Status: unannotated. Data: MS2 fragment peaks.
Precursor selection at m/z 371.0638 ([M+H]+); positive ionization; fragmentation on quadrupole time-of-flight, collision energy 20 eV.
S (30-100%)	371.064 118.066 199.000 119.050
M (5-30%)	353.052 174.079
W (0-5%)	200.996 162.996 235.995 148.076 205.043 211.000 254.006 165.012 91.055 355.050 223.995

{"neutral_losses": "H2O (water) to 353.052", "formula": "C17H14N4O2S2", "smiles": "Cc1cccc(-c2nc(CSc3nc4sccc4c(=O)n3C)no2)c1"}
